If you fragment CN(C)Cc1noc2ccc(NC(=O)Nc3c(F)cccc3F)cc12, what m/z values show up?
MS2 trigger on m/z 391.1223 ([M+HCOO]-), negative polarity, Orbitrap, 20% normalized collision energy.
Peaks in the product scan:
128.031 100
132.032 51
190.098 12
268.052 4
325.110 9 C17H14FN4O2-
345.116 45 C17H15F2N4O2-
